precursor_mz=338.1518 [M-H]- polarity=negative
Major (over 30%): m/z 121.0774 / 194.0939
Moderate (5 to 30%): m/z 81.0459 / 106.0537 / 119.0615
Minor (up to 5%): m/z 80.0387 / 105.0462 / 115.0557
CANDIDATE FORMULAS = C12H21N9OS (+0.3 ppm), C19H21N3O3 (+2.3 ppm), C16H25ClF3NO (+4.1 ppm), C14H22ClN7O (+4.8 ppm), C15H27ClFNO4 (-6.5 ppm); 44 CHNOPSFCl formulas within 10 ppm
FORMULA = C19H21N3O3
SMILES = C(=O)(O)C1CN(C(=O)C2CCc3ccccc32)CC1c1cncn1C
INSTRUMENT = Bruker timsTOF Pro 2
COLLISION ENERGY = 40 eV
CCS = 187.0
